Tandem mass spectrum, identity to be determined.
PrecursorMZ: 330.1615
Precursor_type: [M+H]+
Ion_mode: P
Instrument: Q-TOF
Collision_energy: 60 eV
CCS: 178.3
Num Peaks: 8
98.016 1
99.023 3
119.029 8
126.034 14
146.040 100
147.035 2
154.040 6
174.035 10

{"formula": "C18H20FN3O2", "rdbe": "10", "smiles": "O=C(c1cnc2ccc(F)cc2c1)N1CCC(N2CCOCC2)C1", "name": "6-fluoro-3-[3-(morpholin-4-yl)pyrrolidine-1-carbonyl]quinoline"}
